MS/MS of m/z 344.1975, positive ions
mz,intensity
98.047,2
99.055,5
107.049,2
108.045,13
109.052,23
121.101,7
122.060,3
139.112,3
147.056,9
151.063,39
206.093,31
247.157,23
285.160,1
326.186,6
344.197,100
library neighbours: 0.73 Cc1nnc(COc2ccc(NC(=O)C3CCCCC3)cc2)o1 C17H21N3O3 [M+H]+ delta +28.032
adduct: [M+H]+
formula: C19H25N3O3
precursor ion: C19H26N3O3+
neutral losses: H2O (water) to 326.186
smiles: Cc1nnc(COc2ccc(NC(=O)CCC3CCCCC3)cc2)o1
instrument: Bruker timsTOF Pro 2
collision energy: 20 eV
ccs: 190.9
